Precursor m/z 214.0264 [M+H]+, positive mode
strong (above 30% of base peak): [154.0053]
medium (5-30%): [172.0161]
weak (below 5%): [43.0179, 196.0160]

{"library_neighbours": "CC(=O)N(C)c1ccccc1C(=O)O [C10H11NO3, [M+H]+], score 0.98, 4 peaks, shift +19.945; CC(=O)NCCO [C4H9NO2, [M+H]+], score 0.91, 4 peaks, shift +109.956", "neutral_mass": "213.0193", "candidate_formulas": "C7H10ClF2NS (+0.3 ppm), C9H8ClNO3 (-0.7 ppm), C7H4FN3O4 (+2.5 ppm), C4H9Cl2N5O (+3.3 ppm), C5H6F3N3OS (+3.5 ppm); 7 CHNOPSFCl formulas within 5 ppm", "formula": "C9H8ClNO3", "precursor_ion": "C9H9ClNO3+", "fragments": "172.0161 C7H7ClNO2+, 154.0053 C7H5ClNO+", "name": "2-(acetylamino)-3-chlorobenzoic acid", "smiles": "CC(=O)Nc1c(Cl)cccc1C(=O)O", "instrument": "Orbitrap ID-X", "collision_energy": "NCE 20"}
